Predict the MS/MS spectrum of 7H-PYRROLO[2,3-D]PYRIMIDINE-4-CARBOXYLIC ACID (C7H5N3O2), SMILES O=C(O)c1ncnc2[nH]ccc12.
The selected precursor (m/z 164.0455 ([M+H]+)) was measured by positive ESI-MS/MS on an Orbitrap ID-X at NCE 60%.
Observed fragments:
64.0179 / 354
81.0444 / 44
82.0284 / 127
91.0287 / 126
118.0396 / 999 (C6H4N3+)
136.0503 / 27 (C6H6N3O+)
